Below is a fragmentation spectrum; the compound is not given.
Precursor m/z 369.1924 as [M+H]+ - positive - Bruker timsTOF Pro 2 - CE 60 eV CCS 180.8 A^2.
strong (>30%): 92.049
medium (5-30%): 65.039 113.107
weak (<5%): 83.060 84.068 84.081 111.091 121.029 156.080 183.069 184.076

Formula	C20H24N4O3
Rdbe	11
Smiles	CC(C(N)=O)N1CCN(C(=O)c2ccccc2OCc2cccnc2)CC1
Name	2-(4-{2-[(pyridin-3-yl)methoxy]benzoyl}piperazin-1-yl)propanamide
